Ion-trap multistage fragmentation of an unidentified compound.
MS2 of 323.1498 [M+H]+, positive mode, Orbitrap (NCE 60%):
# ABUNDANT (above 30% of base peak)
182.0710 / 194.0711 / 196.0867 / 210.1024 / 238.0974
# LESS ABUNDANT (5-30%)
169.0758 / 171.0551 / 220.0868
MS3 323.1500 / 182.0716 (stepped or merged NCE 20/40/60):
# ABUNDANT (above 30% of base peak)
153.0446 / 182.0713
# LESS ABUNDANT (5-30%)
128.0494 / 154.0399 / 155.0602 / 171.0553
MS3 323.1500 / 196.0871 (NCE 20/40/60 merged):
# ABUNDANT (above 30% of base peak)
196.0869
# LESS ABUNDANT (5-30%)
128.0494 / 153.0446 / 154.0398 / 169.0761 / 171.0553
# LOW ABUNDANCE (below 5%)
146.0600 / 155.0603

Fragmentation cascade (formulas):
C18H19N4O2+, minus C7H11NO2 gives C11H8N3+
C18H19N4O2+, minus C6H9NO2 gives C12H10N3+
FORMULA	C18H18N4O2
SMILES	N#Cc1cc2ccccc2nc1N1CCOC(C(=O)NC2CC2)C1
